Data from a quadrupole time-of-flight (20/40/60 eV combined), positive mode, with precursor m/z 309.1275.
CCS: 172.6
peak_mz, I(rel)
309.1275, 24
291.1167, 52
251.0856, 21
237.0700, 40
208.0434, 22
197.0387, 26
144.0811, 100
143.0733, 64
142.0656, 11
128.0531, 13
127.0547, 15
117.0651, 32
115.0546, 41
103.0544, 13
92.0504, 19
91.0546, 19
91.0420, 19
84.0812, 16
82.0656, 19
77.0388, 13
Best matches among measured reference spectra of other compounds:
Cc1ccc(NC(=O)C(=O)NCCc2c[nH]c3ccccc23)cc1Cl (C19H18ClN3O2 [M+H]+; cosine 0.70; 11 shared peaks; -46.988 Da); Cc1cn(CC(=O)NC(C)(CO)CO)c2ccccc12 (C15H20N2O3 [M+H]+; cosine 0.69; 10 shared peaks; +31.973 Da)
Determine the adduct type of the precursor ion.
[M+H]+
Exact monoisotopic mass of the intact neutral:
308.1195
Possible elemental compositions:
C23H16O (+0.4 ppm), C15H20N2O3S (+2.5 ppm), C13H22FO5P (+4.3 ppm), C11H20N2O8 (-5.7 ppm), C10H18F2N6OS (-9.3 ppm); 41 CHNOPSFCl formulas within 10 ppm
Which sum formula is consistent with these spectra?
C15H20N2O3S
Which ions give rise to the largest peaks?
291.1167 C15H19N2O2S+; 144.0811 C10H10N+; 143.0733 C10H9N+
Name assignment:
1-{3-[(but-2-yn-1-yl)amino]benzenesulfonyl}piperidin-4-ol
Tentative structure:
CC#CCNc1cccc(S(=O)(=O)N2CCC(O)CC2)c1
